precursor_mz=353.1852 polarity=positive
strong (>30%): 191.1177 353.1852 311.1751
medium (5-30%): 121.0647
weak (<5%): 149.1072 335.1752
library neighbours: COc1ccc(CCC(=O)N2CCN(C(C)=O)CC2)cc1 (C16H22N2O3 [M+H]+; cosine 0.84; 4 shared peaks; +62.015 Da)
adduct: [M+H]+
formula: C21H24N2O3
diagnostic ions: 121.0647 = methoxybenzyl
smiles: COc1ccc(CCC(=O)Nc2ccc3c(c2)N(C(C)=O)CCC3)cc1
instrument: Orbitrap ID-X
collision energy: 20% (normalized)
